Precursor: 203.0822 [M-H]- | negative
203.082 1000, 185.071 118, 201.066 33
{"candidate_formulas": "C11H12N2O2 (-2.0 ppm), C6H13ClN6 (+2.2 ppm), C6H12F4N2O (+4.4 ppm)", "formula": "C11H12N2O2", "fragments": "185.071 C11H9N2O-", "class": "Organoheterocyclic compounds > Diazanaphthalenes", "np_class": "Alkaloids; Anthranilic acid alkaloids; Quinazoline alkaloids", "groups": "alcohol, benzene ring, pyrimidine", "smiles": "OCCCc1nc(O)c2ccccc2n1", "name": "Pegamine", "reported_from": "Peganum harmala, Peganum nigellastrum", "instrument": "Orbitrap ID-X", "collision_energy": "NCE 20%"}
